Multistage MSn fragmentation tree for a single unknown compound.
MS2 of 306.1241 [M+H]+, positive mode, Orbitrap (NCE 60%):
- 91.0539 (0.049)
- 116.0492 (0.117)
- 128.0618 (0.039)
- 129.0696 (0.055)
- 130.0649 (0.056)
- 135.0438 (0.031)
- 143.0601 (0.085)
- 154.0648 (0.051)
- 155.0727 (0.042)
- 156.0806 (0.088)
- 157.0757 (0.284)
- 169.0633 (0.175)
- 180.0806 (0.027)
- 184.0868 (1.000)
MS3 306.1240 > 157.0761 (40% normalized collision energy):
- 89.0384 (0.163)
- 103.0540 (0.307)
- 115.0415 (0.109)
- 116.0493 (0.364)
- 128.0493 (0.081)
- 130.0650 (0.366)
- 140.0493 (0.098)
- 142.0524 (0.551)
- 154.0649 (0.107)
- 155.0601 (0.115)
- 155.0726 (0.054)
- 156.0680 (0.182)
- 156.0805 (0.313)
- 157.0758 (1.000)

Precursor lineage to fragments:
C18H16N3O2+ -(C8H7NO2)-> C10H9N2+
{"formula": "C18H15N3O2", "smiles": "Cc1cc2n(n1)C(c1ccc3c(c1)OCO3)Nc1ccccc1-2"}
